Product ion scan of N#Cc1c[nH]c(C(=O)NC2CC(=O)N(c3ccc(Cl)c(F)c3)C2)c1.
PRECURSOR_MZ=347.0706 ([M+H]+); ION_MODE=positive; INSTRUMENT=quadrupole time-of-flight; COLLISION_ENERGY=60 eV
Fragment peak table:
105.045 42 C6H5N2+
122.053 23
128.991 242 C6H3ClF+
135.048 119 C8H6FN+
143.006 20 C7H5ClF+
144.002 31 C6H4ClFN+
148.056 999 C9H7FN+
156.001 403 C7H4ClFN+
156.998 111
177.060 37
184.033 97 C9H8ClFN+
212.028 70 C10H8ClFNO+
CCS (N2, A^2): 187.6
